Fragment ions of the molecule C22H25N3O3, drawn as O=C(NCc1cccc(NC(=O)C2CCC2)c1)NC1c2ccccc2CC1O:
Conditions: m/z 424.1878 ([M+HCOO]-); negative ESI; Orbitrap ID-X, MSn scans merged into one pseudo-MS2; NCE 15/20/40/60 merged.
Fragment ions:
minor (0-5%) | 119.0611 [C7H7N2-]	121.0768 [C7H9N2-]	146.0607 [C9H8NO-]	174.0917 [C11H12NO-]	201.0662 [C11H9N2O2-]
moderate (5-30%) | 44.0139 [CH2NO-]	44.9975	130.0658 [C9H8N-]	148.0762 [C9H10NO-]	175.0870 [C10H11N2O-]	203.1181 [C12H15N2O-]
major (30-100%) | 41.9982 [CNO-]	147.0559 [C8H7N2O-]	229.0974 [C13H13N2O2-]	360.1703 [C22H22N3O2-]	378.1811 [C22H24N3O3-]
